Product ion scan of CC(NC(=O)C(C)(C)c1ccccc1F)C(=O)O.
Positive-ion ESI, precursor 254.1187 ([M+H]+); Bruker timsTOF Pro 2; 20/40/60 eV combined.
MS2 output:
83.0297 <11>
91.0548 <3>
109.0457 <100> [C7H6F+]
115.0545 <3> [C9H7+]
137.0771 <90> [C9H10F+]
Collision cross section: 152.6
